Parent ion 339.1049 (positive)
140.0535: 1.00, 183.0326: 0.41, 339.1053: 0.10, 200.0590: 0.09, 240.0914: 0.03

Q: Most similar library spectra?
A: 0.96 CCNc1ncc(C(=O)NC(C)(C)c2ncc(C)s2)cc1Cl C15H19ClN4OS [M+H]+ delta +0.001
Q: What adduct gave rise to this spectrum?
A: [M+H]+
Q: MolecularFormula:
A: C15H19ClN4OS
Q: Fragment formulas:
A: 240.0914 C11H15ClN3O+; 200.0590 C8H11ClN3O+; 183.0326 C8H8ClN2O+; 140.0535 C7H10NS+
Q: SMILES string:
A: CCNc1ncc(C(=O)NC(C)(C)c2nc(C)cs2)cc1Cl
Q: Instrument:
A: Bruker timsTOF Pro 2
Q: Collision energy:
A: 20 eV
Q: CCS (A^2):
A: 185.2
